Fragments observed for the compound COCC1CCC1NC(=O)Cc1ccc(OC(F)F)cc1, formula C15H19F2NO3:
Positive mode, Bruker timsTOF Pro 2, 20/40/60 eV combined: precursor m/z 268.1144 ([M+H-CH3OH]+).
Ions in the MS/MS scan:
67.054(90) (C5H7+)
77.038(103) (C6H5+)
79.054(21) (C6H7+)
84.081(548) (C5H10N+)
107.049(999) (C7H7O+)
157.046(433) (C8H7F2O+)
202.067(67) (C9H10F2NO2+)
268.114(403) (C14H16F2NO2+)
CCS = 158.6
